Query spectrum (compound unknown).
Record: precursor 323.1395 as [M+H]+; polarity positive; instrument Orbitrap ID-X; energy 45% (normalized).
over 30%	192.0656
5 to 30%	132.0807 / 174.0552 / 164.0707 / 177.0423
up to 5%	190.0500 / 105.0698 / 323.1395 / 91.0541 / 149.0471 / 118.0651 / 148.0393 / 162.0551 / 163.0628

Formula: C19H18N2O3
Smiles: COc1ccc2c(c1OC)C(=O)N1N=C(c3ccc(C)cc3)CC21
